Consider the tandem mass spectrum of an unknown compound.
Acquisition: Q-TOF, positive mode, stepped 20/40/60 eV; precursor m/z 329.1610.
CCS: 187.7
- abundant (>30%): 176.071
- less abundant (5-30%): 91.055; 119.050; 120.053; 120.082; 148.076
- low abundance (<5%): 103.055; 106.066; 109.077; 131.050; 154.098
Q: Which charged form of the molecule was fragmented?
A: [M+H]+
Q: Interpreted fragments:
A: 176.071 C10H10NO2+; 148.076 C9H10NO+; 91.055 C7H7+
Q: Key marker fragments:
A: 91.055 = benzyl/tropylium
Q: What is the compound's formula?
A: C17H20N4O3
Q: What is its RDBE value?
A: 10
Q: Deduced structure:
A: c1cc(C(C)NC(=O)Cn2nc(C)cc2C)cc2c1OCC(=O)N2
Q: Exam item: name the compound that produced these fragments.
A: 2-(3,5-dimethyl-1H-pyrazol-1-yl)-N-[1-(3-oxo-3,4-dihydro-2H-1,4-benzoxazin-6-yl)ethyl]acetamide
